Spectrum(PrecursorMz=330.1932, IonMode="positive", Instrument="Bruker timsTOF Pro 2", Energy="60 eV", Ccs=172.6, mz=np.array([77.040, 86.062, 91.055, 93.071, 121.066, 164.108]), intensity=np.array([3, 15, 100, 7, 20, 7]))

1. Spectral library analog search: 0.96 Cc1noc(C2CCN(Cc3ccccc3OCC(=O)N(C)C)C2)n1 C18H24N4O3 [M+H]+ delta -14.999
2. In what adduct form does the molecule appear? [M+H]+
3. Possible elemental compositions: C14H24FN5O3 (-1.2 ppm), C17H23N5O2 (+2.3 ppm), C14H24F5N3 (-9.5 ppm); 27 CHNOPSFCl formulas within 10 ppm
4. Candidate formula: C17H23N5O2
5. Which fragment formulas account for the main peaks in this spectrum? 164.108 C10H14NO+, 121.066 C8H9O+, 93.071 C7H9+, 91.055 C7H7+, 86.062 C4H8NO+
6. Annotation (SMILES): CN(C)C(=O)COc1ccccc1CNC1CCc2ncnn2C1
7. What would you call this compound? N,N-dimethyl-2-{2-[({5H,6H,7H,8H-[1,2,4]triazolo[1,5-a]pyridin-6-yl}amino)methyl]phenoxy}acetamide
